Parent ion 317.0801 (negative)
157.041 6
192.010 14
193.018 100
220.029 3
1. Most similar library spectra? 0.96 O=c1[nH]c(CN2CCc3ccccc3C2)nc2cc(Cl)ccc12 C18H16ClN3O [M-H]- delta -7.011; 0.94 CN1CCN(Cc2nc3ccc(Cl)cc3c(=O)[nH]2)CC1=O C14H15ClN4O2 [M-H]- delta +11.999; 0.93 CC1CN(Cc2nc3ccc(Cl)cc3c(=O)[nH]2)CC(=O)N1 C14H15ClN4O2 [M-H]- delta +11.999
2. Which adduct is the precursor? [M-H]-
3. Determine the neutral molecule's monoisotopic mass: 318.0884
4. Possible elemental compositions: C12H21ClF2O3S (+1.8 ppm), C15H15ClN4O2 (-3.1 ppm), C10H12F2N6O4 (-4.5 ppm); 75 CHNOPSFCl formulas within 10 ppm
5. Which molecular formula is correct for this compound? C15H15ClN4O2
6. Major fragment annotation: 220.029 C10H7ClN3O-, 193.018 C9H6ClN2O-, 157.041 C9H5N2O-
7. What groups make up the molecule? lactam, tertiary amine, benzene ring, piperazine, pyrimidine, aryl chloride
8. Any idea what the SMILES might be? O=C1CN(Cc2nc3ccc(Cl)cc3c(=O)[nH]2)CC2(CC2)N1
9. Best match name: 6-chloro-2-({5-oxo-4,7-diazaspiro[2.5]octan-7-yl}methyl)-3,4-dihydroquinazolin-4-one
10. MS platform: Bruker timsTOF Pro 2
11. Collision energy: 40 eV
12. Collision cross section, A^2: 174.9
